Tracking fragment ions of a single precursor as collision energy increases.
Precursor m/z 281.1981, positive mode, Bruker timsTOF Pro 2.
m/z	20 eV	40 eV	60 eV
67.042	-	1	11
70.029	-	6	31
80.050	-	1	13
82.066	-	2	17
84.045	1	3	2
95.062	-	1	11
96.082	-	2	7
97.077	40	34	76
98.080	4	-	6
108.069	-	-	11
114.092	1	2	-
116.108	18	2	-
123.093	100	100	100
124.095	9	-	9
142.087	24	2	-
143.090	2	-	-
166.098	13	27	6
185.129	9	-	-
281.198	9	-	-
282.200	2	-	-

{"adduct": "[M+H]+", "formula": "C14H24N4O2", "smiles": "Cc1c(C(C)NC(=O)N2CCCOC(C)C2)cnn1C"}
